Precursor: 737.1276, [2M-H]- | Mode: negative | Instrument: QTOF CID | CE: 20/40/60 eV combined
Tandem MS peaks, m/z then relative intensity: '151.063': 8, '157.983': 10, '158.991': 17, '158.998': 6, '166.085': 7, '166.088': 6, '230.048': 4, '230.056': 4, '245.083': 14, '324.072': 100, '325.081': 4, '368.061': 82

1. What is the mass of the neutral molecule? 369.0682
2. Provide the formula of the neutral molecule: C16H16FNO6S
3. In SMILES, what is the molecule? c1(OC)cc(N(C)S(=O)(=O)c2ccc(F)c(C(=O)O)c2)ccc1OC
4. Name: 5-[(3,4-dimethoxyphenyl)(methyl)sulfamoyl]-2-fluorobenzoic acid
